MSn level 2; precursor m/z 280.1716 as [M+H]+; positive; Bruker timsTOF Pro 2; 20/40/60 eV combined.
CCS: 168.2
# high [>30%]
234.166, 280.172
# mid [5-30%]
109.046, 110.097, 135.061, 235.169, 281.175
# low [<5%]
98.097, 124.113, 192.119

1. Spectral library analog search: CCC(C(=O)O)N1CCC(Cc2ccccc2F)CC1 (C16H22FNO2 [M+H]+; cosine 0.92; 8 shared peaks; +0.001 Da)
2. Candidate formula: C16H22FNO2
3. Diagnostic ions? 109.046 = fluorobenzyl
4. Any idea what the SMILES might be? CCC(C(=O)O)N1CCC(Cc2cccc(F)c2)CC1
